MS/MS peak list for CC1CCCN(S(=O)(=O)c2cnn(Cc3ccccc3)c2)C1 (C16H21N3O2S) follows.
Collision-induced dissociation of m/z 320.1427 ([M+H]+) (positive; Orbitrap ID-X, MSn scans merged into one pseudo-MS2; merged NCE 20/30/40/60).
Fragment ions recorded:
mass	norm. int.
44.0494	3
51.0229	3
56.0494	4
63.0229	3
65.0385	28
70.0650	5
84.0805	8
91.0541	100
98.0963	27
99.1039	4
122.0233	2
194.0730	4
221.0380	33
228.0802	2
320.1427	20
